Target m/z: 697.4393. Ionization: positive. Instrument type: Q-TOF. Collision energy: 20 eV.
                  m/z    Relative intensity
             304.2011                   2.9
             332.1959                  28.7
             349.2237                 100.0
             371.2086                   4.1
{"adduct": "[2M+H]+", "formula": "C18H28N4O3", "precursor_ion": "C36H57N8O6+", "smiles": "CC(C)(C)n1nc(C(=O)N2CCCC2(COC)C(N)=O)cc1C1CC1"}
